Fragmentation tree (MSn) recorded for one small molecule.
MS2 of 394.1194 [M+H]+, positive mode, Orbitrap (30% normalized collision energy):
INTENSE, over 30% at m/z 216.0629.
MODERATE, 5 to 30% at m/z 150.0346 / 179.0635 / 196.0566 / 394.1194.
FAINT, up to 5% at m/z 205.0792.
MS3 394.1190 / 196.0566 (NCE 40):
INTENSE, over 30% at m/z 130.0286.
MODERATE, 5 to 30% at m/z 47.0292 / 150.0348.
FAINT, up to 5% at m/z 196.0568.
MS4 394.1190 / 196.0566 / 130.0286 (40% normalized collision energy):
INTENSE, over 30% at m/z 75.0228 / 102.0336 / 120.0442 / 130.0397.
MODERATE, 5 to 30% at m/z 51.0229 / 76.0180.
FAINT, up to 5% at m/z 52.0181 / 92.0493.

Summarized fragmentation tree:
C19H19F3N3OS+, minus C9H11FN2S gives C10H8F2NO+, minus C2H4F2 gives C8H4NO+
- Give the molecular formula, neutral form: C19H18F3N3OS
- Give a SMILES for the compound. Cc1nn(CCNC(=O)c2ccccc2C(F)(F)F)c(C)c1-c1cccs1
